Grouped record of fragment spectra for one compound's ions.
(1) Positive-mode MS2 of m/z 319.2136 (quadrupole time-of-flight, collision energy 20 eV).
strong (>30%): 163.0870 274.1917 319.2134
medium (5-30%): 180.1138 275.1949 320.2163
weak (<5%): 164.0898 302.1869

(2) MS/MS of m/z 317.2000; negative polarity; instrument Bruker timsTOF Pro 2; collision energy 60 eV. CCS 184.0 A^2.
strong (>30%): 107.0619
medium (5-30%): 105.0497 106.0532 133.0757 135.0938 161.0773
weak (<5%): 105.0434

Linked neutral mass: 318.2063 from 319.2136 as [M+H]+, 318.2073 from 317.2000 as [M-H]-
From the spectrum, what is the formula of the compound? C17H26N4O2. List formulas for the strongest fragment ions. from the [M+H]+ precursor, 274.1917 C16H24N3O+; 180.1138 C9H14N3O+; 163.0870 C9H11N2O+. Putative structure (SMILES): CCc1ncnc(CC)c1C(=O)NCC1CCC(C(N)=O)CC1.
